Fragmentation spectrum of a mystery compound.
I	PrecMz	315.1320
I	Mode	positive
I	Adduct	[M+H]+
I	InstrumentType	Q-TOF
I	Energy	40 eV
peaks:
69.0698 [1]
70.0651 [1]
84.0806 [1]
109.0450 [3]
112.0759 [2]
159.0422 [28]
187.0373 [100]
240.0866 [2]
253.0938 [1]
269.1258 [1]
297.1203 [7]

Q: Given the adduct [M+H]+, what is the neutral mass? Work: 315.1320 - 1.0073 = 314.1247 Da.
formula_candidates=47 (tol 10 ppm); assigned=C15H17F3N2O2; error=+1.6 ppm; rdbe=7
Candidate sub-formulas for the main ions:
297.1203 C15H16F3N2O+, loss of water (H2O)
187.0373 C9H6F3O+, loss of C6H12N2O
159.0422 C8H6F3+, loss of C7H12N2O2
Which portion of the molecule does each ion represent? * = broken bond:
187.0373 *C(=O)c1ccc(C)c(C(F)(F)F)c1
159.0422 *c1ccc(C)c(C(F)(F)F)c1
Correct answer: Cc1ccc(C(=O)NCC2CCCC(=O)N2)cc1C(F)(F)F with formula C15H17F3N2O2
